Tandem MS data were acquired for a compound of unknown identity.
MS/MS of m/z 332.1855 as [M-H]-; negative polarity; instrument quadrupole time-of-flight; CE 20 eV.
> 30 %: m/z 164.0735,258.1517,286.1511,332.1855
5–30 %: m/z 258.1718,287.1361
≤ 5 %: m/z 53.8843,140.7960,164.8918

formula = C19H27NO4
smiles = N1(C(=O)c2ccc(CC)cc2O)CCC2(CC1)C(O)CC2OCC
name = 3-ethoxy-7-(4-ethyl-2-hydroxybenzoyl)-7-azaspiro[3.5]nonan-1-ol
